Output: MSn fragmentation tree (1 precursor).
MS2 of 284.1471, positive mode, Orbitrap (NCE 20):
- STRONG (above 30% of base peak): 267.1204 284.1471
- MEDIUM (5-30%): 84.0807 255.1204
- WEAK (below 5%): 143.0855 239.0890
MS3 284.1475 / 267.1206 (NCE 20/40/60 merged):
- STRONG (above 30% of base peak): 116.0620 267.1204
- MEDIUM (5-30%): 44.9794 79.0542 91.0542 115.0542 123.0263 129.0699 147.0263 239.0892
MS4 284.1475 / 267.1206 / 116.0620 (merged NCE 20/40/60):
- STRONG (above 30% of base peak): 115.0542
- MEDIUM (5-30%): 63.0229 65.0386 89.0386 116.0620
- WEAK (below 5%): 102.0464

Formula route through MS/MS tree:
C18H22NS+, minus H3N gives C18H19S+, minus C9H11S gives C9H8+
{"adduct": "[M+H]+", "formula": "C18H21NS", "class": "Phenylpiperidines", "smiles": "Cc1ccc(Sc2ccccc2C2CCNCC2)cc1", "name": "Tedatioxetine"}
